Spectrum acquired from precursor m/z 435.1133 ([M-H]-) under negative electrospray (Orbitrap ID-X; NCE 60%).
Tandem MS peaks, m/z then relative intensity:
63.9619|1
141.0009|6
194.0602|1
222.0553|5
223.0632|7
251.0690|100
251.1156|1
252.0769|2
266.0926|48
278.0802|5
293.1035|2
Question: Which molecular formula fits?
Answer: C22H20N4O4S
Question: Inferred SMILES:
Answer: COc1ccc(-c2cc3nc4c(c(=O)n3[nH]2)CN(S(=O)(=O)c2ccccc2)CC4)cc1
